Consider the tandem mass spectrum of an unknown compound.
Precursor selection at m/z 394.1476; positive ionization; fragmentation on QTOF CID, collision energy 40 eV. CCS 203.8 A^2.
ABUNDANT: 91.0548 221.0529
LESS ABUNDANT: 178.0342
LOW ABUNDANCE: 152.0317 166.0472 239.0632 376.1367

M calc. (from [M+H]+): 394.1476 - 1.0073 = 393.1403 Da
Candidate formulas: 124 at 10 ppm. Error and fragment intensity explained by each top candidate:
C21H17F2N5O +0.5 ppm, 100%
C16H23N7OS2 -0.6 ppm, 100%
C12H20FN7O7 -1.3 ppm, 100%
C15H19N7O6 +1.6 ppm, 100%
Tied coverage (C21H17F2N5O / C15H19N7O6). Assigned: C21H17F2N5O | +0.5 ppm | RDBE 15
Peak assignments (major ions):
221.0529 C11H7F2N2O+, loss of C10H11N3
178.0342 C9H4F2N2+, loss of C12H14N3O
Assigned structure Cc1cc(C(=O)Nc2cnn(Cc3ccccc3)c2)nn1-c1ccc(F)cc1F; molecular formula C21H17F2N5O.
